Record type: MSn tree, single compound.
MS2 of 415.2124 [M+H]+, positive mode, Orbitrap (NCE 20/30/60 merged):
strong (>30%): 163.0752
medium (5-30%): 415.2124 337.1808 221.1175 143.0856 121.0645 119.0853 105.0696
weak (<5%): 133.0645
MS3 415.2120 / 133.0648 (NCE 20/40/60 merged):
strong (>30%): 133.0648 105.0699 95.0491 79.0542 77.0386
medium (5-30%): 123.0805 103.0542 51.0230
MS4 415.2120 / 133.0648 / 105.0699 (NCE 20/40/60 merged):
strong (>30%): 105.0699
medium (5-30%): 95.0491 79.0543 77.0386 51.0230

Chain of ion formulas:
C24H31O6+, minus C15H22O5 gives C9H9O+, minus CO gives C8H9+
Question: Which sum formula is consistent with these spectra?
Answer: C24H30O6
Question: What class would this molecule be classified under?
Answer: Lipids and lipid-like molecules > Steroids and steroid derivatives > Steroid lactones
Question: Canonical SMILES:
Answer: COC(=O)C1CC2=CC(=O)CCC2(C)C23OC2CC2(C)C(CCC24CCC(=O)O4)C13
Question: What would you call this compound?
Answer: Eplerenone
